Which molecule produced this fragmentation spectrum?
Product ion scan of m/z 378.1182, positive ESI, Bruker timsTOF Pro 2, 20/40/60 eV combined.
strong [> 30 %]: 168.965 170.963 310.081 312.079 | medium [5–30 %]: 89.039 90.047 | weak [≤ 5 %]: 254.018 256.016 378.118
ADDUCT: [M+H]+
PRECURSOR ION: C18H25BrN3O+
FORMULA: C18H24BrN3O
GROUPS: amide, benzene ring, imidazole, aryl bromide
SMILES: CC(C)(C)CC(=O)N(CCn1ccnc1)Cc1ccccc1Br
NAME: N-[(2-bromophenyl)methyl]-N-[2-(1H-imidazol-1-yl)ethyl]-3,3-dimethylbutanamide
